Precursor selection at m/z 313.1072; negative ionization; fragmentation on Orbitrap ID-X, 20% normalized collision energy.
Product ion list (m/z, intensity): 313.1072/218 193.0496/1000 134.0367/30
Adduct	[M-H]-
Candidate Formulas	C12H19N4O4P (+0.3 ppm), C12H11FN10 (-2.4 ppm), C9H17F3N6OS (+2.6 ppm), C18H18O5 (-3.0 ppm); 24 CHNOPSFCl formulas within 5 ppm
Formula	C18H18O5
Precursor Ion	C18H17O5-
Name	p-Hydroxyphenethyl trans-ferulate
Smiles	COc1cc(C=CC(=O)OCCc2ccc(O)cc2)ccc1O
